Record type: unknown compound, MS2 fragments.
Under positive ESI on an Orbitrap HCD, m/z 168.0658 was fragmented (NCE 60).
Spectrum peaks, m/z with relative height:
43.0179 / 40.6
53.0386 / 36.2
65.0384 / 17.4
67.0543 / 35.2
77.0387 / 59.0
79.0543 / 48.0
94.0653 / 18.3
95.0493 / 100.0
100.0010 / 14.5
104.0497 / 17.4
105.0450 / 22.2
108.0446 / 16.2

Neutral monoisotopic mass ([M+H]+): 168.0658 - 1.0073 = 167.0585 Da
Searched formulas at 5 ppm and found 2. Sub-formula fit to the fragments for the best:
C8H9NO3 +1.7 ppm, 91%
C6H11F2NS +3.0 ppm, 17%
Assigning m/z 104.0497 as C7H6N+ works for C8H9NO3; the same peak has no subformula in C6H11F2NS.
On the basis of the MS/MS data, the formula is C8H9NO3 (+1.7 ppm; 5 rings and double bonds).
Reading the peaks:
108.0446 C6H6NO+, loss of C2H4O2
104.0497 C7H6N+, loss of CH4O3
94.0653 C6H8N+, loss of C2H2O3
So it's Cc1cc(=O)[nH]c(C)c1C(=O)O, which fits C8H9NO3.
